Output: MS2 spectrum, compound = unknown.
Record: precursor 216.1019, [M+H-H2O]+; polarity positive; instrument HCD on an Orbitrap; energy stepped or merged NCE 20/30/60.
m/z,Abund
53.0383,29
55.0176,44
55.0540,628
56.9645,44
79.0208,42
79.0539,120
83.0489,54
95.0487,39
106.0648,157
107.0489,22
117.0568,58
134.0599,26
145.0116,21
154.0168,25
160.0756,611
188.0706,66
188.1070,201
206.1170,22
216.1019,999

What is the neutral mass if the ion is [M+H-H2O]+? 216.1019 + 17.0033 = 233.1052 Da.
Candidates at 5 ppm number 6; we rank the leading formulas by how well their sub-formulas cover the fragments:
C13H15NO3 0.0 ppm, 90%
C7H16N5O2P +4.4 ppm, 79%
C8H16ClN5O +3.6 ppm, 70%
Fragments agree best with C13H15NO3, which has 7 rings plus double bonds and a 0.0 ppm error.
Taking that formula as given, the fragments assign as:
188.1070 C12H14NO+, loss of carbon monoxide (CO)
188.0706 C11H10NO2+, loss of ethylene (C2H4)
160.0756 C10H10NO+, loss of C3H4O
117.0568 C8H7N+, loss of C5H7O2
106.0648 C7H8N+, loss of C6H6O2
83.0489 C5H7O+, loss of C8H7NO
79.0539 C6H7+, loss of C7H7NO2
55.0540 C4H7+, loss of C9H7NO2
55.0176 C3H3O+, loss of C10H11NO
Portions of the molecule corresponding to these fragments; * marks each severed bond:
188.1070 *c1cc(NC(=O)C2CCC2)ccc1C
106.0648 *Nc1ccc(C)c(*)c1
83.0489 *C(=O)C1CCC1
55.0540 *C1CCC1
Final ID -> Cc1ccc(NC(=O)C2CCC2)cc1C(=O)O | C13H15NO3
